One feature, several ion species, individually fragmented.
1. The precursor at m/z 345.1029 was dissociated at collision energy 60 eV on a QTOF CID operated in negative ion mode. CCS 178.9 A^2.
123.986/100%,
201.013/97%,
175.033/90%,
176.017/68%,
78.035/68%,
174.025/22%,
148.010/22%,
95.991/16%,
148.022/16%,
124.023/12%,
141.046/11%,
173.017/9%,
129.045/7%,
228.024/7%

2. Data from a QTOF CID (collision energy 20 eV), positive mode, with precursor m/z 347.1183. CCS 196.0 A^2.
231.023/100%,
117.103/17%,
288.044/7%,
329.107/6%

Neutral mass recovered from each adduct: 346.1102 from 345.1029 as [M-H]-, 346.1110 from 347.1183 as [M+H]+.
FORMULA: C16H18N4O3S
FRAGMENTS: from the [M+H]+ precursor, 329.107 C16H17N4O2S+; 288.044 C13H10N3O3S+; 231.023 C11H7N2O2S+; 117.103 C5H13N2O+
SMILES: C(CC)NC(=O)CNC(=O)c1sccc1NC(=O)c1ccncc1
